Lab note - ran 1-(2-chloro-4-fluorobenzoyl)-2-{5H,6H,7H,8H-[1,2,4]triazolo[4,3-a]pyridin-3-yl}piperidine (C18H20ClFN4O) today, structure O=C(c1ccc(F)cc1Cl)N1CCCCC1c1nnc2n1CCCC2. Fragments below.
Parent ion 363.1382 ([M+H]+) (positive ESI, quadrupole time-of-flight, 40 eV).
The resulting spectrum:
124.0874 398 C6H10N3+
156.9857 999 C7H3ClFO+
240.0596 52 C12H12ClFNO+
280.0653 23
363.1391 100 C18H21ClFN4O+
